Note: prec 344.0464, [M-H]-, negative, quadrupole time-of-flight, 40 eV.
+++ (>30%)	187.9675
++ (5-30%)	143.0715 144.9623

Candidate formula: C15H17Cl2NO4. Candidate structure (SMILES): O=C(NCC(C(=O)O)C1CCOCC1)c1cc(Cl)cc(Cl)c1.
